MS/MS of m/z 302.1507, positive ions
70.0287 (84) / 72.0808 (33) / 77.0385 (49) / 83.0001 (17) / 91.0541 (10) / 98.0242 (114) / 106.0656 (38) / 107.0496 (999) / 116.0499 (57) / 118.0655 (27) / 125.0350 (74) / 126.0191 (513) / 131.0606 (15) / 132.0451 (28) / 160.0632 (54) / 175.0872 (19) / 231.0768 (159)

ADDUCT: [M+H]+
FORMULA: C16H19N3O3
FRAGMENTS: 231.0768 C12H11N2O3+, 126.0191 C5H4NO3+, 98.0242 C4H4NO2+
NEUTRAL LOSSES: C4H9N (pyrrolidine) to 231.0768
DIAGNOSTIC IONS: 77.0385 = phenyl
RDBE: 9
SMILES: C1CCCN1Cc1ccc(NC(=O)c2cc(OC)no2)cc1
INSTRUMENT: Bruker timsTOF Pro 2
COLLISION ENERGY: 40 eV
CCS: 181.7
